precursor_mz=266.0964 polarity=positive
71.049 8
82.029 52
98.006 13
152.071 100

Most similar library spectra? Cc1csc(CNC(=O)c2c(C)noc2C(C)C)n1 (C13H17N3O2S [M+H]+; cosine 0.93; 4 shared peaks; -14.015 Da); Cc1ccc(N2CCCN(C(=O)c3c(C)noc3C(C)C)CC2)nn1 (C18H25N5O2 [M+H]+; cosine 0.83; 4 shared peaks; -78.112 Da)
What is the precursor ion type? [M+H]+
What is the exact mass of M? 265.0885
Which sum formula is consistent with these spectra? C12H15N3O2S
Which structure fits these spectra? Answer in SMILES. Cc1noc(C(C)C)c1C(=O)NCc1nccs1
Instrument: Bruker timsTOF Pro 2
Collision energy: 40 eV
Collision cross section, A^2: 163.2
